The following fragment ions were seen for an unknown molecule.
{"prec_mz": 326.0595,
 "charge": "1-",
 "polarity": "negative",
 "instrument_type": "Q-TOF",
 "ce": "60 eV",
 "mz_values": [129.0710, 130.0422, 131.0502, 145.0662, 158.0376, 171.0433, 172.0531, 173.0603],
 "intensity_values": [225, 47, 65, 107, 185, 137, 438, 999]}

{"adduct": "[M-H]-", "formula": "C18H14ClNO3", "smiles": "Cc1ccc2c(=O)cc(C(=O)Nc3ccc(Cl)cc3)oc2c1C"}
